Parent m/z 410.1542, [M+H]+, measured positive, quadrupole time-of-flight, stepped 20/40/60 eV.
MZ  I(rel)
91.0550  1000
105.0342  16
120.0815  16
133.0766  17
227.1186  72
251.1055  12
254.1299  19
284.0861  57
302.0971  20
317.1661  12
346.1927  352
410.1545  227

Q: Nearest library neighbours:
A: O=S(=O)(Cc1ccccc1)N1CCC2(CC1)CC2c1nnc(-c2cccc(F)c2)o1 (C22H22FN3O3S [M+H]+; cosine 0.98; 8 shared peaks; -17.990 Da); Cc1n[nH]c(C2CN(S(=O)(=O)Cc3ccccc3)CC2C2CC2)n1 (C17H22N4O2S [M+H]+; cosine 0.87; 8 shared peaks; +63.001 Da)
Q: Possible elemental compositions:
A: C14H25ClFN7O2S (+1.5 ppm), C22H23N3O3S (+2.2 ppm), C10H23F3N7O5P (+4.6 ppm), C16H28FN3O4S2 (-8.8 ppm); 147 CHNOPSFCl formulas within 10 ppm
Q: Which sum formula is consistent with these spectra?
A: C22H23N3O3S
Q: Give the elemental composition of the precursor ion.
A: C22H24N3O3S+
Q: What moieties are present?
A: sulfonamide, benzene ring, piperidine
Q: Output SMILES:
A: O=S(=O)(Cc1ccccc1)N1CCC2(CC1)CC2c1nnc(-c2ccccc2)o1
